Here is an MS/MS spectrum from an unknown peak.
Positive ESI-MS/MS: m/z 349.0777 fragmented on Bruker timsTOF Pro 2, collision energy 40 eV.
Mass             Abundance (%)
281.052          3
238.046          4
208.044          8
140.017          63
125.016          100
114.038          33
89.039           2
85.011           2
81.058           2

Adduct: [M+H]+
Formula: C17H17ClN2O2S
Groups: amide, benzene ring, thiophene, aryl chloride
Smiles: Cc1cc(NC(=O)C2CC2)sc1C(=O)NCc1ccccc1Cl
